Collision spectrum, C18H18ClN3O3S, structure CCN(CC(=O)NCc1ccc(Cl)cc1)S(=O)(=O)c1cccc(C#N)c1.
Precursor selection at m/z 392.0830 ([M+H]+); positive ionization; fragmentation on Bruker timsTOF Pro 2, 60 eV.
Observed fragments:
89.0386 141 C7H5+
98.9998 69
102.0341 155 C7H4N+
125.0158 999 C7H6Cl+
130.0403 24
